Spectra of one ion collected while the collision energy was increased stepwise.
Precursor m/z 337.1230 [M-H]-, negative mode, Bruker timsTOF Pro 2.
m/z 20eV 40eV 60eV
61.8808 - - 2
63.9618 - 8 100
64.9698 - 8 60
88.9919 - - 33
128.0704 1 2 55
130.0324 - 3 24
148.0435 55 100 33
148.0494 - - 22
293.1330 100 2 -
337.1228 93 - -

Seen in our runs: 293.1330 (C15H21N2O2S-) tops the low-energy scan, 63.9618 (O2S-) tops the high-energy scan.
FRAGMENTS	293.1330 C15H21N2O2S-; 148.0435 C5H10NO2S-; 130.0324 C5H8NOS-; 128.0704 C6H10NO2-; 64.9698 HO2S-; 63.9618 O2S-
FORMULA	C16H22N2O4S
NAME	1-[(4-methyl-1,2,3,4-tetrahydroisoquinolin-2-yl)sulfonyl]piperidine-3-carboxylic acid
SMILES	C1C(C)c2ccccc2CN1S(=O)(=O)N1CCCC(C(=O)O)C1
